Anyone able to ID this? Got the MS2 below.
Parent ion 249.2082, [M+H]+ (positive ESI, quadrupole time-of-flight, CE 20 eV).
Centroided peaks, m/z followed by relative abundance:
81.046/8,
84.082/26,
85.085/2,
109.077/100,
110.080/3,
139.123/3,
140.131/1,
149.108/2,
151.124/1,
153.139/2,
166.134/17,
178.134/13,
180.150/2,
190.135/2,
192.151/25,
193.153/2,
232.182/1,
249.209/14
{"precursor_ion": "C14H25N4+", "formula": "C14H24N4", "rdbe": "5", "groups": "secondary amine, tertiary amine, pyrrolidine, pyrazole", "smiles": "CCn1nccc1CN(CC1CCCN1)C1CC1"}
